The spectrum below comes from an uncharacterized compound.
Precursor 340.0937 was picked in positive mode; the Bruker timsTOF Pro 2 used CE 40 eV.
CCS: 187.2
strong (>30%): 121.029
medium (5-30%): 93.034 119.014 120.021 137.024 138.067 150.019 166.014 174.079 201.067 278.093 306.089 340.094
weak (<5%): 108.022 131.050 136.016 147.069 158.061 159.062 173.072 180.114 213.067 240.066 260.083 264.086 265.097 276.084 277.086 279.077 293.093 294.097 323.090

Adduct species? [M+H]+
Theoretical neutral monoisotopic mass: 339.0855
What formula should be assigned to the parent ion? C17H14N3O5+
Fragmentation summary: 306.089 C17H12N3O3+, 174.079 C10H10N2O+, 166.014 C7H4NO4+, 121.029 C7H5O2+, 93.034 C6H5O+
Fragment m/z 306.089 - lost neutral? H2O2
Candidate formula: C17H13N3O5
Groups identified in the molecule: amide; phenol; nitro; benzene ring
What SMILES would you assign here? Cc1cnc(-c2cccc(NC(=O)c3ccc([N+](=O)[O-])c(O)c3)c2)o1
